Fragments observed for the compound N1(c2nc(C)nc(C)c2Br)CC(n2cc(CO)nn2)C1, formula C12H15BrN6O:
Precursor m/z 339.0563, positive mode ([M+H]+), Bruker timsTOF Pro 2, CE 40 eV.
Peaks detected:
above 30% of base peak: [213.9977, 162.1028, 131.9447, 201.9982, 225.9979]
5-30%: [160.0870, 213.0031, 161.0955, 225.0028, 135.0928, 240.0137, 185.9783, 172.9713, 108.0692, 121.0766, 145.9603]
